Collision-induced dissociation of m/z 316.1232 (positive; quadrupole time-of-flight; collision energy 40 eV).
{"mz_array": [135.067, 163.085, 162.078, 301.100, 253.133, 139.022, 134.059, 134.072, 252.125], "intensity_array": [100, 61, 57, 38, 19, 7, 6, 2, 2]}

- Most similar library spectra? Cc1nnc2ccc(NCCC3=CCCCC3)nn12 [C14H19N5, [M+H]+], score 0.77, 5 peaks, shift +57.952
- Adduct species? [M+H]+
- Formula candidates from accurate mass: C16H23Cl2NO (+0.8 ppm), C7H19ClFN9S (+0.8 ppm), C15H17N5OS (+1.7 ppm); 43 CHNOPSFCl formulas within 10 ppm
- What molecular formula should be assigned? C15H17N5OS
- Which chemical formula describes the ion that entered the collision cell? C15H18N5OS+
- Which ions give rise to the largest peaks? 301.100 C14H15N5OS+; 253.133 C14H15N5+; 162.078 C7H8N5+; 139.022 C7H7OS+; 135.067 C6H7N4+
- What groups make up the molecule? benzene ring
- Structure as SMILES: Cc1nnc2ccc(N(C)Cc3ccc(S(C)=O)cc3)nn12
